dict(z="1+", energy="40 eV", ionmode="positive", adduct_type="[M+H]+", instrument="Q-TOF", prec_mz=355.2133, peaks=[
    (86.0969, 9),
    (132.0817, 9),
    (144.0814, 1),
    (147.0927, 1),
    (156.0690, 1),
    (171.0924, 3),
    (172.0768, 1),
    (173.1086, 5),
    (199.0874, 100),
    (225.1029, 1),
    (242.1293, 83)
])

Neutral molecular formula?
C20H26N4O2
Does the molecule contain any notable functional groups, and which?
amide, benzene ring, piperidine, pyrazole
Molecular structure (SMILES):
c1(C(=O)NC(C)C(=O)N2CCCCC2)cnn(-c2ccccc2C)c1C
Proposed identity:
5-methyl-1-(2-methylphenyl)-N-[1-oxo-1-(piperidin-1-yl)propan-2-yl]-1H-pyrazole-4-carboxamide
